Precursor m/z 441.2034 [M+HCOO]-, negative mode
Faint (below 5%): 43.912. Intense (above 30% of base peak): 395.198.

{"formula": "C23H28N2O4", "smiles": "CC(C)c1ccccc1OCC(=O)Nc1ccc(C(=O)NCC2CCCO2)cc1", "instrument": "Orbitrap ID-X", "collision_energy": "NCE 20%"}
